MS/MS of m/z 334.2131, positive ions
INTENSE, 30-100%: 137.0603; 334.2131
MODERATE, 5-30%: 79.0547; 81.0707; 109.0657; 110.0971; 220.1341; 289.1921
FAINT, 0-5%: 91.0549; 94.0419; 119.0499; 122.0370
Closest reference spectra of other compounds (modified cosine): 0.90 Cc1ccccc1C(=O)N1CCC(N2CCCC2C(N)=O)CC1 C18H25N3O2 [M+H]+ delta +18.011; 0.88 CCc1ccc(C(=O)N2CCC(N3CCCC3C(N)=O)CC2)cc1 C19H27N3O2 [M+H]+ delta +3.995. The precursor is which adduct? [M+H]+. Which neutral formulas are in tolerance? C18H27N3O3 (+1.7 ppm), C12H28N7O2P (+4.8 ppm), C13H27F4N3O2 (+5.7 ppm), C11H24FN9O2 (+6.4 ppm), C14H23N9O (+9.8 ppm); 18 CHNOPSFCl formulas within 10 ppm. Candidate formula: C18H27N3O3. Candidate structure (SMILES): CC(C)c1occc1C(=O)N1CCC(N2CCCC2C(N)=O)CC1. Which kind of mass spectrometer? Bruker timsTOF Pro 2. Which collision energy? stepped 20/40/60 eV. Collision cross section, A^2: 249.2.
